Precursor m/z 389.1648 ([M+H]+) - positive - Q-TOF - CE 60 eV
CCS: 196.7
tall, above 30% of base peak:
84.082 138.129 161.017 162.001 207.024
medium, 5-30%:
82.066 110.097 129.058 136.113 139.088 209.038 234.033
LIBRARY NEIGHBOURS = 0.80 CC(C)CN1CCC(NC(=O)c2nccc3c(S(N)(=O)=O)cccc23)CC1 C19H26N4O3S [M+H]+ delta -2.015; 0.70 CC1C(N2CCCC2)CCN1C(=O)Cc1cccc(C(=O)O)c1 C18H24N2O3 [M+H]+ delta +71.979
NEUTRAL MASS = 388.1569
FORMULA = C19H24N4O3S
GROUPS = amide, tertiary amine, sulfonamide, benzene ring, pyridine, piperidine
SMILES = NS(=O)(=O)c1cccc2c(C(=O)NC3CCN(CC4CC4)CC3)nccc12
